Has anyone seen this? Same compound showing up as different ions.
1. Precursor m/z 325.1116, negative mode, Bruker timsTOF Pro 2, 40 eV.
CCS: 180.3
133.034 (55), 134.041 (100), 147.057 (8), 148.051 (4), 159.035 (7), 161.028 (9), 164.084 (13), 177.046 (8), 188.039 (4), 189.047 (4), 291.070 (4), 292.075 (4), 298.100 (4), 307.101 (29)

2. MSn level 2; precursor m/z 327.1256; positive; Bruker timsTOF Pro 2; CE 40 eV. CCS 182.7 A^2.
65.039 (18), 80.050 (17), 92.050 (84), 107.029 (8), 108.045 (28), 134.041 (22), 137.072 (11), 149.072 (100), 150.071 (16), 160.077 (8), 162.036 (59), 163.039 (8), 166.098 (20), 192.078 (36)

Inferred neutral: 326.1189 from 325.1116 as [M-H]-; 326.1183 from 327.1256 as [M+H]+
Which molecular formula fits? C17H15FN4O2. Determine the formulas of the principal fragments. from the [M-H]- precursor, 307.101 C17H12FN4O-; 177.046 C9H6FN2O-; 147.057 C8H7N2O-; 134.041 C8H5FN-; 133.034 C8H4FN-. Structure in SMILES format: Cn1cnc2c(c1=O)CCN(C(=O)c1cc3c(F)cccc3[nH]1)C2.
